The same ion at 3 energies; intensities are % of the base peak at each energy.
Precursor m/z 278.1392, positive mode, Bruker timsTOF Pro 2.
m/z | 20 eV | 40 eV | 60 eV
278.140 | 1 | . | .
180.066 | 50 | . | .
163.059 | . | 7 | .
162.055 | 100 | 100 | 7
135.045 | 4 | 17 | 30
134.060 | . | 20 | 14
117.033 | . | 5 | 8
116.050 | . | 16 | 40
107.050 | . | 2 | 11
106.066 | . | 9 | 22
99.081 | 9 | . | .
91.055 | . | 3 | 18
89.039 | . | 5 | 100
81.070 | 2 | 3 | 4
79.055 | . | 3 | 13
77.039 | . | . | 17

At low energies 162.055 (C9H8NO2+) dominates the spectrum; 89.039 (C7H5+) does so at high energies.
Question: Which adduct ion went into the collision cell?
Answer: [M+H]+
Question: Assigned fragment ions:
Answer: 180.066 C9H10NO3+, 162.055 C9H8NO2+, 135.045 C8H7O2+, 134.060 C8H8NO+, 116.050 C8H6N+, 107.050 C7H7O+, 106.066 C7H8N+, 91.055 C7H7+
Question: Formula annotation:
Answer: C15H19NO4
Question: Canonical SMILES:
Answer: CC1(NC(=O)Cc2cccc(C(=O)O)c2)CCOCC1
